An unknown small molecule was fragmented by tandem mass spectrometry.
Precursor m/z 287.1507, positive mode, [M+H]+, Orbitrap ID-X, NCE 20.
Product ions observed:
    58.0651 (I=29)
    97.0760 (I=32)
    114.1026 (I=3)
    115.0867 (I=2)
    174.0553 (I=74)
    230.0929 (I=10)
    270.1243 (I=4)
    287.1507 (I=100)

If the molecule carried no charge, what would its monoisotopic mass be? 286.1430. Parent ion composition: C15H19N4O2+. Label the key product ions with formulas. 270.1243 C15H16N3O2+, 230.0929 C12H12N3O2+, 58.0651 C3H8N+. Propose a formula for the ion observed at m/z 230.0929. C12H12N3O2+. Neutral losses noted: H3N (ammonia) to 270.1243. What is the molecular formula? C15H18N4O2. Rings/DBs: 9. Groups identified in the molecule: lactam, secondary amine, benzene ring. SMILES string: c1cc2c(cc1-c1nc(CC(C)NC)no1)CCC(=O)N2.
